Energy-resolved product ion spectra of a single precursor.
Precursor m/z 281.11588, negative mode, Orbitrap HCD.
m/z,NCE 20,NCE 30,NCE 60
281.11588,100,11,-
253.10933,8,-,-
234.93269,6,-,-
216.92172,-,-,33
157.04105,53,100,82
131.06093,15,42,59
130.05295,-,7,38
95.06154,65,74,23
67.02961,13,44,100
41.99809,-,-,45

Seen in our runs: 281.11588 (C14H13N6O-) tops the low-energy scan, 67.02961 (C3H3N2-) tops the high-energy scan.
Adduct: [M-H]-
Formula: C14H14N6O
Smiles: CCn1cc(C(=O)Nc2ccc(-n3ccnn3)cc2)cn1
